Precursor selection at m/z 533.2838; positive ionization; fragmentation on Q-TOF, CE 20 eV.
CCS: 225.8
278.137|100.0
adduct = [2M+Na]+
formula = C13H21NO4
fragments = 278.137 C13H21NNaO4+
